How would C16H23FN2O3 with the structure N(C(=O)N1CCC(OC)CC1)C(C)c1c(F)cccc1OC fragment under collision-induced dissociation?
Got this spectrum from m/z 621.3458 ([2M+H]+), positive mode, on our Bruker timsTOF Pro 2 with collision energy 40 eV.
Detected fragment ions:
30-100%	116.1077 [C6H14NO+], 142.0870 [C7H12NO2+], 153.0710 [C9H10FO+], 159.1135 [C7H15N2O2+], 185.1299 [C9H17N2O2+]
CCS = 247.5
